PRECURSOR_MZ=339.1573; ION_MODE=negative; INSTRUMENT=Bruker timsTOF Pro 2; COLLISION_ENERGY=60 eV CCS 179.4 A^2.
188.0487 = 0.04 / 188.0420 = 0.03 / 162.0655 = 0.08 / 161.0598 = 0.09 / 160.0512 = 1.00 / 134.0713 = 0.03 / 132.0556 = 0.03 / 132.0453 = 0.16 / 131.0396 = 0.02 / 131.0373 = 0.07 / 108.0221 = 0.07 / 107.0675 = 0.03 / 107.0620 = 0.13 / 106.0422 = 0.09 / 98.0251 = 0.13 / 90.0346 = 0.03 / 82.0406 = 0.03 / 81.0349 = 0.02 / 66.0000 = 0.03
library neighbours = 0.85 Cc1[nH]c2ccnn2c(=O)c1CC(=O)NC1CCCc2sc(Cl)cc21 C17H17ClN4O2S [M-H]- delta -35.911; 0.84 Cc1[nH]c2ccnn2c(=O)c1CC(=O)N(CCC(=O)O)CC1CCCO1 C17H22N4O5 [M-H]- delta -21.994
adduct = [M-H]-
formula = C17H20N6O2
precursor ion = C17H19N6O2-
fragments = 160.0512 C8H6N3O-; 107.0620 C6H7N2-; 106.0422 C5H4N3-
groups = amide, pyridine, pyrazole, pyrimidine
smiles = Cc1cccc(NCCNC(=O)Cc2c(C)[nH]c3ccnn3c2=O)n1
name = 2-{5-methyl-7-oxo-4H,7H-pyrazolo[1,5-a]pyrimidin-6-yl}-N-{2-[(6-methylpyridin-2-yl)amino]ethyl}acetamide
